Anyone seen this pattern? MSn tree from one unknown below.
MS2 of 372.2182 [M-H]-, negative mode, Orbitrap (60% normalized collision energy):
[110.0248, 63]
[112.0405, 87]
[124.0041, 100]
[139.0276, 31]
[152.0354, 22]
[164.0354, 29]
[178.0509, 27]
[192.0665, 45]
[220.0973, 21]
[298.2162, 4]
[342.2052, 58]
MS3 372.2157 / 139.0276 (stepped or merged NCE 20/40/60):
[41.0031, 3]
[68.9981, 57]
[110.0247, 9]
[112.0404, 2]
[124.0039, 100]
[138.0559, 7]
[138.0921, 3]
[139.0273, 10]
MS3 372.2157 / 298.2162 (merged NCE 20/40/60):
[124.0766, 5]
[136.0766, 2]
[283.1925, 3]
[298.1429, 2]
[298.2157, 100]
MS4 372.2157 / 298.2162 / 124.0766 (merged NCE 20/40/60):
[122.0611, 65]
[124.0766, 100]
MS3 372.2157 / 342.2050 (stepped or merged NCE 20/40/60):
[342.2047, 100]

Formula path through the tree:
C22H30NO4-, minus C16H25O gives C6H5NO3-
C22H30NO4-, minus C2H2O3 gives C20H28NO-, minus C13H18 gives C7H10NO-
C22H30NO4-, minus CH2O gives C21H28NO3-
FORMULA	C22H31NO4
CLASS	Organoheterocyclic compounds / Pyrrolidines
SMILES	CC=CC1C=CC2CC(C)CCC2C1(C)C(O)=C1C(=O)C(CO)N(C)C1=O
NAME	Equisetin
